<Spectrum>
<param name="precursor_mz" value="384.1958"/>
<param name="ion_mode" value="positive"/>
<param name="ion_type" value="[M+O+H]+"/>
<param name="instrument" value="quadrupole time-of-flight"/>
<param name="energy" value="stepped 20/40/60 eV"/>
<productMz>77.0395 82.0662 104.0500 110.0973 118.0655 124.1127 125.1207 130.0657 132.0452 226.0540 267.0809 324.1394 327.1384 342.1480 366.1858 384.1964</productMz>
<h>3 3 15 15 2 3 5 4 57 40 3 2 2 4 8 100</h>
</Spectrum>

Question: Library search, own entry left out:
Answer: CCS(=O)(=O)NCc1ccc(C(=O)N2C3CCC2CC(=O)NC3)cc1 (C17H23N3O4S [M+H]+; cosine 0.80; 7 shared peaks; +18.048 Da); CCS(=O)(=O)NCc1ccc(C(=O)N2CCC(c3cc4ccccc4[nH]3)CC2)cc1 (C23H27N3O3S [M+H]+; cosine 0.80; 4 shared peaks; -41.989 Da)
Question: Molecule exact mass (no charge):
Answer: 367.1930
Question: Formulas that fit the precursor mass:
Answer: C18H29N3O3S (+1.8 ppm), C17H32Cl2FN3 (-5.8 ppm), C11H26FN9O2S (+6.0 ppm); 44 CHNOPSFCl formulas within 10 ppm
Question: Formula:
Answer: C18H29N3O3S
Question: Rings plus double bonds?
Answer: 6
Question: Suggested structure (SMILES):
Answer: CCS(=O)(=O)NCc1ccc(C(=O)NC2CN(C(C)C)CC2C)cc1
